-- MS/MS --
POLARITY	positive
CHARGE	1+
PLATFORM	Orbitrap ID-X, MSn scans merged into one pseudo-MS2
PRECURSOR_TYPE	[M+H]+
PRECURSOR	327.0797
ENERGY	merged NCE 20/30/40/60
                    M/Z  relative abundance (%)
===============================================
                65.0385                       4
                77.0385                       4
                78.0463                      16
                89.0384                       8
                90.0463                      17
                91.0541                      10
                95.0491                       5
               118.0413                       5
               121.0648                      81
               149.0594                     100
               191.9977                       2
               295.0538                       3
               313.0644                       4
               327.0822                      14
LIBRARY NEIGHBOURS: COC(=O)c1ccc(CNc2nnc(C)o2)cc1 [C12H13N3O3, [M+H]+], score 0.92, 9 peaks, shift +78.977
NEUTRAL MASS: 326.0725
CANDIDATE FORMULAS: C17H14N2O3S (-0.3 ppm), C15H8F2N6O (-1.0 ppm), C14H18ClF3OS (+1.6 ppm); 43 CHNOPSFCl formulas within 5 ppm
FORMULA: C17H14N2O3S
SMILES: COC(=O)c1ccc(CSc2nc(=O)c3ccccc3[nH]2)cc1
